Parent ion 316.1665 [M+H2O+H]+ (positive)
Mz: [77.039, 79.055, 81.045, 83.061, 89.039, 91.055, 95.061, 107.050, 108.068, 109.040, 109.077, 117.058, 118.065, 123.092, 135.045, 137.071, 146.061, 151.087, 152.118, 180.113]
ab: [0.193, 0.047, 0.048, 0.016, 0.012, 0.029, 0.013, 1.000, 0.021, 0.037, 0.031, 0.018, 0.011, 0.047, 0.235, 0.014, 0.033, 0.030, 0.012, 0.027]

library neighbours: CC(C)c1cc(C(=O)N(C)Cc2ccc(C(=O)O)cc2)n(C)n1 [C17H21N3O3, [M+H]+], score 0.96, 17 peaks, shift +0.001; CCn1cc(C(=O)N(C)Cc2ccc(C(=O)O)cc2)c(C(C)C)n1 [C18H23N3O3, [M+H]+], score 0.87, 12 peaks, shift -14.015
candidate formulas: C17H19N3O2 (+3.1 ppm), C11H21F2N3O4 (-4.6 ppm), C13H25ClFNO3 (-6.9 ppm); 22 CHNOPSFCl formulas within 10 ppm
formula: C17H19N3O2
fragments: 151.087 C8H11N2O+; 146.061 C9H8NO+; 123.092 C7H11N2+; 107.050 C7H7O+; 81.045 C4H5N2+; 79.055 C6H7+; 77.039 C6H5+
diagnostic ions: 91.055 = benzyl/tropylium; 77.039 = phenyl
rdbe: 10
smiles: c1cccc(CCNC(=O)NCc2cccc(C(N)=O)c2)c1
instrument: Bruker timsTOF Pro 2
collision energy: 60 eV
ccs: 179.9
